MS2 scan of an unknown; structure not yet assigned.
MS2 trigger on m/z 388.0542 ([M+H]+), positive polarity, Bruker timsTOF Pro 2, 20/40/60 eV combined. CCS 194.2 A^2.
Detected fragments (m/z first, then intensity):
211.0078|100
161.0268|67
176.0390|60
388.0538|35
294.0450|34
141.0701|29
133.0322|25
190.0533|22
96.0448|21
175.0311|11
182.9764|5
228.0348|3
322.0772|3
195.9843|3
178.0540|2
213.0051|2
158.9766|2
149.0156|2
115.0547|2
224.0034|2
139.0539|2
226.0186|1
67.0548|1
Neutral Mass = 387.0463
Precursor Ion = C17H20Cl2NO3S+
Fragments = 294.0450 C15H14Cl2NO+; 211.0078 C11H9Cl2+; 190.0533 C7H12NO3S+; 176.0390 C6H10NO3S+; 161.0268 C6H9O3S+; 141.0701 C11H9+; 133.0322 C5H9O2S+; 96.0448 C5H6NO+
Formula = C17H19Cl2NO3S
Rdbe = 8
Groups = amide; benzene ring; aryl chloride
Name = 3-{2-[4-(3,4-dichlorophenyl)-1,2,3,6-tetrahydropyridin-1-yl]-2-oxoethyl}-1lambda6-thiolane-1,1-dione
Smiles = O=C(CC1CCS(=O)(=O)C1)N1CC=C(c2ccc(Cl)c(Cl)c2)CC1
